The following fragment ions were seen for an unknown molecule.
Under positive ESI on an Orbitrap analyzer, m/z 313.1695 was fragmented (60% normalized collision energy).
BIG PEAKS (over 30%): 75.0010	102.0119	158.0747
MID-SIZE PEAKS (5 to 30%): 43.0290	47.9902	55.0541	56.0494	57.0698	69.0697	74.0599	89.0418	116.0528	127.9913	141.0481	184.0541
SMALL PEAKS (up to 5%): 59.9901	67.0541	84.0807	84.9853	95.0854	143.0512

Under [M+H]+, neutral M equals 313.1695 - 1.0073 = 312.1622 Da.
Exam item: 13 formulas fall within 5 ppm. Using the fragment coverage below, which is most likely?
C14H24N4O2S +0.7 ppm, 100%
C12H26FN2O4P +2.6 ppm, 70%
C11H25FN4O3S -2.9 ppm, 91%
C9H25ClN8S +3.5 ppm, 95%
Fragment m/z 74.0599 (C3H8NO+) is derivable from C14H24N4O2S only; C9H25ClN8S lacks the atoms for it.
The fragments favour C14H24N4O2S (+0.7 ppm; RDBE 5).
Interpretation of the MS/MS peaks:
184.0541 C7H10N3OS+, loss of C7H15NO
158.0747 C6H12N3S+, loss of C8H13NO2
102.0119 C2H4N3S+, loss of C12H21NO2
57.0698 C4H9+, loss of C10H16N4O2S; butyl cation
55.0541 C4H7+, loss of C10H18N4O2S
Fragment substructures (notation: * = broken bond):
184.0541 *C(=O)Nc1nnc(C(C)(C)C)s1
158.0747 *Nc1nnc(C(C)(C)C)s1
102.0119 *Nc1nnc(*)s1
57.0698 *C(C)(C)C
Best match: CC1(C)CC(NC(=O)Nc2nnc(C(C)(C)C)s2)CCO1 [C14H24N4O2S]
